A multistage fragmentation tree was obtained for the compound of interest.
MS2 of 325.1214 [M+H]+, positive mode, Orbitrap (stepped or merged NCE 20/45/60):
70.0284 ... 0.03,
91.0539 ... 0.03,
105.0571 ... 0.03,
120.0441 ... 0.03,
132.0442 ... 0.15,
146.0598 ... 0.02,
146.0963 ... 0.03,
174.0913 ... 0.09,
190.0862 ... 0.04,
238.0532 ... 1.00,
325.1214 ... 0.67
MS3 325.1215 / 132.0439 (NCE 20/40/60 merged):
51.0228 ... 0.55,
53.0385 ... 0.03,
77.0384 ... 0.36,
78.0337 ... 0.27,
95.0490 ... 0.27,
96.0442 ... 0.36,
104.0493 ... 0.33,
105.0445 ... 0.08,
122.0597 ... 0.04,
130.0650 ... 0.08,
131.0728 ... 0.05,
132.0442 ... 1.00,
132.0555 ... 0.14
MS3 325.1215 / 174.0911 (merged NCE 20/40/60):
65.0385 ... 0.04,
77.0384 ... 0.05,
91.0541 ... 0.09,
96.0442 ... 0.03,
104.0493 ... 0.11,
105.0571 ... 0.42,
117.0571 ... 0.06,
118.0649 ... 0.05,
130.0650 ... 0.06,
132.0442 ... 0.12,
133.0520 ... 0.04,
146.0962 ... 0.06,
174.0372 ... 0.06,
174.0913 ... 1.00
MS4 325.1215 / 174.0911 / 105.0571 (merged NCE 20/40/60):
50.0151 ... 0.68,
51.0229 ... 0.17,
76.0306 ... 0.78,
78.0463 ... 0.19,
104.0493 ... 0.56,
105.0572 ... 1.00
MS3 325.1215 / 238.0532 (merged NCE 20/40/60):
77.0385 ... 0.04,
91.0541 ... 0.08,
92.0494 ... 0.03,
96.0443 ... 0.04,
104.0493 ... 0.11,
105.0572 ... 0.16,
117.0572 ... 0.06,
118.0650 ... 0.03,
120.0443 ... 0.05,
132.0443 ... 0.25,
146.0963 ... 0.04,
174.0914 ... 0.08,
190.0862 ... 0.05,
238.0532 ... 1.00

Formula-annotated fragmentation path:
C15H21N2O4S+, minus C7H15NO3S gives C8H6NO+
C15H21N2O4S+, minus C4H9NO3S gives C11H12NO+, minus C4H5O gives C7H7N+
C15H21N2O4S+, minus C4H9NO gives C11H12NO3S+
1. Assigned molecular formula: C15H20N2O4S
2. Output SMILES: O=C(c1ccc(N2CCCCS2(=O)=O)cc1)N1CCOCC1
